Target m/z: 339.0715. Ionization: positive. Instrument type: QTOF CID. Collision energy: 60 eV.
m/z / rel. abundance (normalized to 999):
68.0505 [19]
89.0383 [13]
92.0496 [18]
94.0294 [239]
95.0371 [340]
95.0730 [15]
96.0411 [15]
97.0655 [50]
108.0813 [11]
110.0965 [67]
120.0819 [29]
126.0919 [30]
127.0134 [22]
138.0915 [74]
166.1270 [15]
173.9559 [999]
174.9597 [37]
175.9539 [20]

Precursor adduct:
[M+H]+
Suggest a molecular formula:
C15H19BrN2O2
Propose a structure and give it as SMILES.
CC1(C(=O)N2CCC(Oc3cncc(Br)c3)C2)CCC1
